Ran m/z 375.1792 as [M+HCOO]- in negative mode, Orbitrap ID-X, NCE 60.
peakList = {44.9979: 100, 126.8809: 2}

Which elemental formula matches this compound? C16H22N6O2
Rings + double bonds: 9
Substructures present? amide
Assigned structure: Cc1nnc2ccc(N3CCCN(C(=O)C4CCOC4)CC3)nn12
